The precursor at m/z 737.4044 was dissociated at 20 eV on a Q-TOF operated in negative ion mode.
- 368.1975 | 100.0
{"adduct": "[2M-H]-", "formula": "C21H27N3O3"}
